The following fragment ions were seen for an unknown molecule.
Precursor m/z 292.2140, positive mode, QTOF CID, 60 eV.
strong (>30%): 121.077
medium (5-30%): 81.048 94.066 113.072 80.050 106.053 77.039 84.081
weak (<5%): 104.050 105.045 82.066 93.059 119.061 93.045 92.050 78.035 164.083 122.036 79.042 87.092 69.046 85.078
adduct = [M+H]+
formula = C15H25N5O
smiles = CC1CN(C(=O)NC2CCCn3nccc32)CC1N(C)C
name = 3-(dimethylamino)-4-methyl-N-{4H,5H,6H,7H-pyrazolo[1,5-a]pyridin-4-yl}pyrrolidine-1-carboxamide
